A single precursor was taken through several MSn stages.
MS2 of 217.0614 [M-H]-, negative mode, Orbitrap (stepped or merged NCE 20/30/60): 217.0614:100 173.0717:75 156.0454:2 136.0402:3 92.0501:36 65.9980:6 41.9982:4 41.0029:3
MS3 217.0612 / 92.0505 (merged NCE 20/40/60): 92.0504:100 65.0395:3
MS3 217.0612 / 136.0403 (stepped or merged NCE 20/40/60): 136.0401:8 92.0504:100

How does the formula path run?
C11H9N2O3-, minus C5H3NO3 gives C6H6N-
C11H9N2O3-, minus C4H3NO gives C7H6NO2-
{"formula": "C11H10N2O3", "smiles": "CC1=NN(c2ccc(C(=O)O)cc2)C(=O)C1"}
